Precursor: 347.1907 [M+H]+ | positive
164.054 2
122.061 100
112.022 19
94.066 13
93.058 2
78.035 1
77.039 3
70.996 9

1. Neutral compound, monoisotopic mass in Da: 346.1827
2. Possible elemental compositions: C10H28ClFN8S (+1.2 ppm), C15H27FN4O2S (-1.3 ppm), C18H26N4OS (+2.0 ppm), C23H23FN2 (-3.2 ppm); 39 CHNOPSFCl formulas within 10 ppm
3. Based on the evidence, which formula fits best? C18H26N4OS
4. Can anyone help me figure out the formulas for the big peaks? 122.061 C7H8NO+, 112.022 C5H6NS+, 94.066 C6H8N+
5. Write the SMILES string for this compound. Cc1nc(CN2CCC(CNC(=O)c3ccc(C)n3C)CC2)cs1
6. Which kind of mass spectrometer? Bruker timsTOF Pro 2
7. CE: 60 eV
8. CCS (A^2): 185.5
